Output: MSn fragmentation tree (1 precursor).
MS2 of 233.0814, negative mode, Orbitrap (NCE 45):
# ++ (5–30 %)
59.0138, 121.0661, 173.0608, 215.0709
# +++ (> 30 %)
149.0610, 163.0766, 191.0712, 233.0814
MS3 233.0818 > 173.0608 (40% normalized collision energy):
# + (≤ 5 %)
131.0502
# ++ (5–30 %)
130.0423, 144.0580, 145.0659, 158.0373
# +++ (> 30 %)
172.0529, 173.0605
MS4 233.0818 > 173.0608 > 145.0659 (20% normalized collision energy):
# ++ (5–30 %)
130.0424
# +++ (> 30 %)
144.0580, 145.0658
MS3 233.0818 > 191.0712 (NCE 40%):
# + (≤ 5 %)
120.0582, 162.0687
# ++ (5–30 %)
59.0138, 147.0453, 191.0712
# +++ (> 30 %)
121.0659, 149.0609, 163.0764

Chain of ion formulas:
C13H13O4- -(C2H4O2)-> C11H9O2- -(CO)-> C10H9O-
C13H13O4- -(C2H2O)-> C11H11O3-
Selected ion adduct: [M-H]-. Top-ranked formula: C13H14O4. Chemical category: Tetralins. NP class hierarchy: Polyketides / Naphthalenes. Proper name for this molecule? GTRI-02. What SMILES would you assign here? CC(=O)c1c(O)cc2c(c1C)C(=O)CC(O)C2. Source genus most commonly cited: Streptomyces.
